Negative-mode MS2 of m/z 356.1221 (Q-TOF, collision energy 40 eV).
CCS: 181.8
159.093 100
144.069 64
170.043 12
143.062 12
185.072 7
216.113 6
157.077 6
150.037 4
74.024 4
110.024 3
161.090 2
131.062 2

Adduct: [M-H]-
Neutral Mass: 357.1300
Formula: C16H18F3N3O3
Fragments: 170.043 C5H7F3NO2-; 159.093 C10H11N2-; 144.069 C9H8N2-
Diagnostic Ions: 74.024 = glycinate
Smiles: N(CCC(F)(F)F)(CC(=O)O)C(=O)Cn1c(CC)nc2ccccc21
